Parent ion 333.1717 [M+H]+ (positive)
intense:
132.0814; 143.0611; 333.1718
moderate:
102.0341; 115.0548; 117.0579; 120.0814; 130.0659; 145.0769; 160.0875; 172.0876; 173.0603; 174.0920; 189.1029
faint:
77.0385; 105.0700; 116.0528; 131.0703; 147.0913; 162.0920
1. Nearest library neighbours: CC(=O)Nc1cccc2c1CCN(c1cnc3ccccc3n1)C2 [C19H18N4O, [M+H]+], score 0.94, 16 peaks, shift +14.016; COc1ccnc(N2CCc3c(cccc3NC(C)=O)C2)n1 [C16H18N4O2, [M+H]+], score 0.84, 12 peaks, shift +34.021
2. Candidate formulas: C20H20N4O (+2.1 ppm), C16H25FO6 (+2.7 ppm), C10H26F2N6S2 (+4.8 ppm), C11H26ClFN4O4 (+5.3 ppm), C19H24O5 (+6.2 ppm); 41 CHNOPSFCl formulas within 10 ppm
3. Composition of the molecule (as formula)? C20H20N4O
4. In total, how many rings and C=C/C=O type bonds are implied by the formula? 13
5. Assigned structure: CC(=O)Nc1cccc2c1CCN(c1nc3ccccc3nc1C)C2
6. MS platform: Bruker timsTOF Pro 2
7. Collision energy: stepped 20/40/60 eV
8. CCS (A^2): 173.3
